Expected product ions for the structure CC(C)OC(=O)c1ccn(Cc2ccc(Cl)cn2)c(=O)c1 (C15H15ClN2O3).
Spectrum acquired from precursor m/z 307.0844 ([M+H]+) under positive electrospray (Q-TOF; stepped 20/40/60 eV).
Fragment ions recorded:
small peaks [0-5%]	72.9839 / 247.0278 [C12H8ClN2O2+]
mid-size peaks [5-30%]	90.0339 [C6H4N+] / 91.0413 [C6H5N+] / 98.9998 / 307.0849 [C15H16ClN2O3+]
big peaks [30-100%]	126.0109 [C6H5ClN+] / 265.0383 [C12H10ClN2O3+]
